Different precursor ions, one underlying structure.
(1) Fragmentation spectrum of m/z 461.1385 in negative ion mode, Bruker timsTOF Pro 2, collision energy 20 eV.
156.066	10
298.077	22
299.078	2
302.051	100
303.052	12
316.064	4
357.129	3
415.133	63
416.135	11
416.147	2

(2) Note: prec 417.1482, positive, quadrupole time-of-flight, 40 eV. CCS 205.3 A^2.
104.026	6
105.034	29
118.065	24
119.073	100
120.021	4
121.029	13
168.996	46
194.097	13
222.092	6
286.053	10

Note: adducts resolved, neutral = 416.1403 from 461.1385 as [M+HCOO]-, 416.1409 from 417.1482 as [M+H]+.
{"formula": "C21H24N2O5S", "fragments": "from the [M+HCOO]- precursor, 415.133 C21H23N2O5S-; 316.064 C16H14NO4S-; 302.051 C15H12NO4S-; 298.077 C13H16NO5S-; 156.066 C7H10NO3-", "name": "[(2-methylpropyl)carbamoyl]methyl 3-(2,3-dihydro-1H-indole-1-sulfonyl)benzoate", "smiles": "N(CC(C)C)C(=O)COC(=O)c1cccc(S(=O)(=O)N2CCc3ccccc32)c1"}
